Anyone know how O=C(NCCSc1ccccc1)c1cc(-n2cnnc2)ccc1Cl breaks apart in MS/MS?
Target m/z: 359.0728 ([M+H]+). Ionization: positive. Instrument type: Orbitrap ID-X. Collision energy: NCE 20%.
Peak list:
| m/z | RA |
| --- | --- |
| 137.042 | 8 |
| 249.054 | 4 |
| 359.072 | 100 |
